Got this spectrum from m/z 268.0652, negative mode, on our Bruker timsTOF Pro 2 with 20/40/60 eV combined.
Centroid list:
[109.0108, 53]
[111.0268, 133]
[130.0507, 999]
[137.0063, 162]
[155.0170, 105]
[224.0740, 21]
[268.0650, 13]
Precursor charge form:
[M-H]-
Deduce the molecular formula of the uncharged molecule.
C12H15NO4S
Degrees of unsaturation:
6
In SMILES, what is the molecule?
Cc1ccc(CC(=O)N2CCOCC2C(=O)O)s1
